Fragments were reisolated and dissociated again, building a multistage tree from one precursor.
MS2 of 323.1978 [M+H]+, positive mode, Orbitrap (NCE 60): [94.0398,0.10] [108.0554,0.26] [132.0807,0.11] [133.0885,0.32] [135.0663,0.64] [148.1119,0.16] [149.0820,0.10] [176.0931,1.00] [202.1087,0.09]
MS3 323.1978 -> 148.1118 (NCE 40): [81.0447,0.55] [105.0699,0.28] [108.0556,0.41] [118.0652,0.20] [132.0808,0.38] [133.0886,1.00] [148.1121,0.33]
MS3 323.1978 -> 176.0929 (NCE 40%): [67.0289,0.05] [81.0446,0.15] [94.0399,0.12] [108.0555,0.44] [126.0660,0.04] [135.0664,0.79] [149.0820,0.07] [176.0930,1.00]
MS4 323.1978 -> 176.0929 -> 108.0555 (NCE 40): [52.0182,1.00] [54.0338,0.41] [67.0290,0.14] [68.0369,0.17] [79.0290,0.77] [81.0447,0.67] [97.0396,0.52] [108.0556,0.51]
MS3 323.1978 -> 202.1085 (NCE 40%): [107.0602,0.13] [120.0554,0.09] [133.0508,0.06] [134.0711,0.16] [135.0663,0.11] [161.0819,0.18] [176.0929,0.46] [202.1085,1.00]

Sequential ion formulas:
C18H23N6+ -(C8H9N5)-> C10H14N+
C18H23N6+ -(C10H13N)-> C8H10N5+
C18H23N6+ -(C8H11N)-> C10H12N5+
formula	C18H22N6
smiles	Cc1cccc(N2CCN(c3nccn4c(C)nnc34)CC2)c1C
name	1-(2,3-dimethylphenyl)-4-{3-methyl-[1,2,4]triazolo[4,3-a]pyrazin-8-yl}piperazine
